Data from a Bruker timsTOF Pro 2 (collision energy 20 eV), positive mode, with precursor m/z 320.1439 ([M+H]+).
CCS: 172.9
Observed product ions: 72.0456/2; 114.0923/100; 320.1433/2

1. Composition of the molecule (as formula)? C16H21N3O2S
2. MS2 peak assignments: 114.0923 C6H12NO+
3. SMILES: Cc1ccc2nc(SCCCC(=O)N(C)C)n(C)c(=O)c2c1
